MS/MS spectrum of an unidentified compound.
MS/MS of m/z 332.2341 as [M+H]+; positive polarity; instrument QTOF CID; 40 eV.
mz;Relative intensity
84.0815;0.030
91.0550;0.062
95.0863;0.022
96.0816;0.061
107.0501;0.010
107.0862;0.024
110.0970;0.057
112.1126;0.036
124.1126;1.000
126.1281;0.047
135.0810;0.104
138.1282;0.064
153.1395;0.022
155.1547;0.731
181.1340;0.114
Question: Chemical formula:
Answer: C19H29N3O2
Question: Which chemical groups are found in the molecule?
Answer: tertiary amine; urea; benzene ring; pyrrolidine
Question: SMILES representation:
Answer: CCOc1ccccc1CNC(=O)N1CCCC1C1CCCN1C
